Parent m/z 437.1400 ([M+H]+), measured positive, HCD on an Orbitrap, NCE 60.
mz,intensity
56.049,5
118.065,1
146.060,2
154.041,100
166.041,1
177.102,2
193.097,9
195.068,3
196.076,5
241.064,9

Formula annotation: C20H25ClN4O3S
Deduced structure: CCN1CCCn2cc(S(=O)(=O)N3CCN(c4ccc(Cl)cc4)CC3)cc2C1=O
Name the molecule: 8-{[4-(4-CHLOROPHENYL)PIPERAZIN-1-YL]SULFONYL}-2-ETHYL-1H,2H,3H,4H,5H-PYRROLO[1,2-A][1,4]DIAZEPIN-1-ONE
